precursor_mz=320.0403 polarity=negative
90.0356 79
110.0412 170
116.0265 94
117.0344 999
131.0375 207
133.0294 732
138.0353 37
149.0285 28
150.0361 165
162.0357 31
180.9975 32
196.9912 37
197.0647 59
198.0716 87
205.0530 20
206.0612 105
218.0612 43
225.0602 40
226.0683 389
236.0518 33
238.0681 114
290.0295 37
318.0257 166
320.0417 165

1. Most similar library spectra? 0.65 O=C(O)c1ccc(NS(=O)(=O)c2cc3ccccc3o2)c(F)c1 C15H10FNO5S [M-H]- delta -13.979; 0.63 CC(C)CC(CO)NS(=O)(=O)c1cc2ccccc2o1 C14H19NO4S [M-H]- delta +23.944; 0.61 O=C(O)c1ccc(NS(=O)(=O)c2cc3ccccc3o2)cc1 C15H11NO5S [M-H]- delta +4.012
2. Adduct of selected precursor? [M-H]-
3. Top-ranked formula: C15H12FNO4S
4. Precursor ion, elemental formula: C15H11FNO4S-
5. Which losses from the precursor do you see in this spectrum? CH2O (formaldehyde) to 290.0295
6. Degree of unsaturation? 10
7. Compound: N-[2-fluoro-6-(hydroxymethyl)phenyl]-1-benzofuran-2-sulfonamide
8. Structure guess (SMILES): O=S(=O)(Nc1c(F)cccc1CO)c1cc2ccccc2o1
9. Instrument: Bruker timsTOF Pro 2
10. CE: 40 eV
11. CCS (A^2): 167.2
